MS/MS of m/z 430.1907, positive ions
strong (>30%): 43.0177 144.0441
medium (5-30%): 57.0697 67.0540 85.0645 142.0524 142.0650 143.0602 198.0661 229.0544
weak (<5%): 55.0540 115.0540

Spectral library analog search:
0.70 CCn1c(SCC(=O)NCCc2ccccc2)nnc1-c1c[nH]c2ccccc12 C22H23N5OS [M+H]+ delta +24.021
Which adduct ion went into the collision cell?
[M+H]+
neutral_monoisotopic_mass:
429.1835
Write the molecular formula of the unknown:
C21H27N5O3S
Which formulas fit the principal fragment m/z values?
229.0544 C11H9N4S+, 85.0645 C5H9O+, 67.0540 C5H7+, 57.0697 C4H9+, 55.0540 C4H7+, 43.0177 C2H3O+
Report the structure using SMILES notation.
COCCCNC(=O)CSc1nnc(-c2c[nH]c3ccccc23)n1CC1CCCO1
Instrument:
Orbitrap ID-X
Energy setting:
60% (normalized)
